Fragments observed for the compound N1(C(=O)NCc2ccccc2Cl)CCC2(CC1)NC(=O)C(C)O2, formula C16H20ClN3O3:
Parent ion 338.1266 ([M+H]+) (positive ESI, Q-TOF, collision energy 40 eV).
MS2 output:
Peak m/z	67.042	70.066	72.045	80.050	82.065	97.040	99.092	100.076	114.091	125.016	125.072	140.026	142.087	171.114
Relative intensity	29	741	54	30	1000	38	70	196	24	643	543	71	239	46
